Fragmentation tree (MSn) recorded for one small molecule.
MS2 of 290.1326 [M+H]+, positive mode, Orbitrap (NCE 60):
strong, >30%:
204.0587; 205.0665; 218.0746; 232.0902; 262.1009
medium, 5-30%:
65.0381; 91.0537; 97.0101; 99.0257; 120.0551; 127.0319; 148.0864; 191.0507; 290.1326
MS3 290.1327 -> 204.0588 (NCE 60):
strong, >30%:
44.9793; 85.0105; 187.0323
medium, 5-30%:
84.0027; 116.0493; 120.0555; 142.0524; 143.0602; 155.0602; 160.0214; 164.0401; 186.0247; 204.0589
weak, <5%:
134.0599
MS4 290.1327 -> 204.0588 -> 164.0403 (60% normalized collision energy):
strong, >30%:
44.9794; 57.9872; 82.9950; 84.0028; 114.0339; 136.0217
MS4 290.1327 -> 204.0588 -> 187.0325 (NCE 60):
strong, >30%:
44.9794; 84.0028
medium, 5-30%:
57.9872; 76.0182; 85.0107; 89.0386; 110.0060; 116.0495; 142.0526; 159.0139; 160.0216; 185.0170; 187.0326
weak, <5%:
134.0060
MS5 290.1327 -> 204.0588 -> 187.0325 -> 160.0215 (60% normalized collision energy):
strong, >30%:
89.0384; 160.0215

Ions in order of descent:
C15H20N3OS+ -(C5H10O)-> C10H10N3S+ -(C2H2N)-> C8H8N2S+
C15H20N3OS+ -(C5H10O)-> C10H10N3S+ -(H3N)-> C10H7N2S+ -(CHN)-> C9H6NS+
1. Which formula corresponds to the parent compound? C15H19N3OS
2. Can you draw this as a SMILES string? CCNc1cc(-c2nc(C3CCOCC3)cs2)ccn1
